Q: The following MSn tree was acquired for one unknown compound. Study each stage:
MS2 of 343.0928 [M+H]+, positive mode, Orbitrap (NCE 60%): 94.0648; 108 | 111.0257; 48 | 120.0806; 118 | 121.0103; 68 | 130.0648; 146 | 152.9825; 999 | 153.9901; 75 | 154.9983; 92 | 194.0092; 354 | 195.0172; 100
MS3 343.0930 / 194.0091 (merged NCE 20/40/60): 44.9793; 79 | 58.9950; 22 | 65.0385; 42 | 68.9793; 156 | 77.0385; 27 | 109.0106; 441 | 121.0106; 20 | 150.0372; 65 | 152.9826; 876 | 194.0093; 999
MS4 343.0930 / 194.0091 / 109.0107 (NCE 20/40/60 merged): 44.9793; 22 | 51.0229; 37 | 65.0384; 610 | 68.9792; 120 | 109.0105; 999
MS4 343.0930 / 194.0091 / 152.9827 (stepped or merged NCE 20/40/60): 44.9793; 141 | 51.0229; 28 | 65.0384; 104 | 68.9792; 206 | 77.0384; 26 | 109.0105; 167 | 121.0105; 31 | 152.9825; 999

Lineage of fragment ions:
C18H19N2OS2+, minus C9H11NO gives C9H8NS2+, minus C2H3N gives C7H5S2+
- Neutral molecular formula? C18H18N2OS2
- Which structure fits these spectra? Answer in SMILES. CCc1ccccc1NC(=O)Cc1sc(C)nc1-c1cccs1
